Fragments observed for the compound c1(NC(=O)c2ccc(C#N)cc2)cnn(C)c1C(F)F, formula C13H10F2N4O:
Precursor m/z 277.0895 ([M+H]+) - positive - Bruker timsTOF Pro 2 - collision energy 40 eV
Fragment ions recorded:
Dominant (over 30%): 102.034, 130.029
Intermediate (5 to 30%): 130.040, 134.035, 141.045, 168.056, 196.051, 237.078
